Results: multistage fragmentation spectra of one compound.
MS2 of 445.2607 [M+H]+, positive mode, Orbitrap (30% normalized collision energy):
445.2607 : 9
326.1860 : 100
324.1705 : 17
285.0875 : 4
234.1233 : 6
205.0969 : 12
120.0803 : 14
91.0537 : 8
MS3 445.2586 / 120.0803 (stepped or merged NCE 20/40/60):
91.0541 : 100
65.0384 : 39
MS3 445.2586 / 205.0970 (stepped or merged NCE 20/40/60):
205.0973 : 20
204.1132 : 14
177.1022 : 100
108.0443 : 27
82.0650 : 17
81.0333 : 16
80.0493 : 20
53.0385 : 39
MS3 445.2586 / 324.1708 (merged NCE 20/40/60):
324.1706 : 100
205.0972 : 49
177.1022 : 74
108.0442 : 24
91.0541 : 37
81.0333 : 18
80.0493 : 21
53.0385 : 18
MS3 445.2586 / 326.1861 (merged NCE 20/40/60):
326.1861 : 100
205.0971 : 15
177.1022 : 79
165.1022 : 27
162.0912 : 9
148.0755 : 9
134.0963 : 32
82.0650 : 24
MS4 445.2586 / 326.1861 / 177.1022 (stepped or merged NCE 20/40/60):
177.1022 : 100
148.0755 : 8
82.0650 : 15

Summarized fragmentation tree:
C27H33N4O2+, minus C19H23N3O2 gives C8H10N+
C27H33N4O2+, minus C16H20N2 gives C11H13N2O2+
C27H33N4O2+, minus C8H11N gives C19H22N3O2+
C27H33N4O2+, minus C8H9N gives C19H24N3O2+, minus C9H11NO gives C10H13N2O+
Question: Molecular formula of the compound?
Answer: C27H32N4O2
Question: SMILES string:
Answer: c1(NC(=O)Cn2c(C(C)C)nc3c(c2=O)CN(Cc2ccccc2)CC3)ccc(C)c(C)c1
